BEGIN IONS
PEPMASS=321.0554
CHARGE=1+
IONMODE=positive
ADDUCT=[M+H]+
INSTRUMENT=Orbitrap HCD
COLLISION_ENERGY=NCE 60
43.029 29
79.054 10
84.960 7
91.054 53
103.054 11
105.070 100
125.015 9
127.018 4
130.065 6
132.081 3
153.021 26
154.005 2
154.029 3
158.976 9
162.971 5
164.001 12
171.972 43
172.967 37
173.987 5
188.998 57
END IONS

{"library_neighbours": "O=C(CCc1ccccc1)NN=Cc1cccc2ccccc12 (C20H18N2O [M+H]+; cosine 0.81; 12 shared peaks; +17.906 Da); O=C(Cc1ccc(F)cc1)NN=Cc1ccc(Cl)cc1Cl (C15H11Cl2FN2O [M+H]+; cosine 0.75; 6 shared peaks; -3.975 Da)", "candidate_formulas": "C16H14Cl2N2O (-0.6 ppm), C11H10F6O4 (-0.6 ppm), C14H18ClFOS2 (+3.0 ppm), C16H10F2O5 (-4.7 ppm); 47 CHNOPSFCl formulas within 5 ppm", "formula": "C16H14Cl2N2O", "diagnostic_ions": "125.015 = chlorobenzyl, 91.054 = benzyl/tropylium", "groups": "amide; benzene ring; aryl chloride", "smiles": "O=C(CCc1ccccc1)NN=Cc1cccc(Cl)c1Cl"}
